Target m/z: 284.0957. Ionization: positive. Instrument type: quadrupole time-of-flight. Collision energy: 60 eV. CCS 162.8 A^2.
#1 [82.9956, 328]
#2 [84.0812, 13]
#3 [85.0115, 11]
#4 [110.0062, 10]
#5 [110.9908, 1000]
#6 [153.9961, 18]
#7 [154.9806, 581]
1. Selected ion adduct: [M+H]+
2. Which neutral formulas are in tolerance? C13H17NO4S (+2.1 ppm), C14H10FN5O (+5.2 ppm), C10H21NO4S2 (-9.8 ppm), C9H10F5N5 (+9.8 ppm); 27 CHNOPSFCl formulas within 10 ppm
3. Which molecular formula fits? C13H17NO4S
4. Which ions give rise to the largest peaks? 154.9806 C6H3O3S+, 110.9908 C5H3OS+, 82.9956 C4H3S+
5. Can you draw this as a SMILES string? CCN(CC1CCCO1)C(=O)c1ccc(C(=O)O)s1
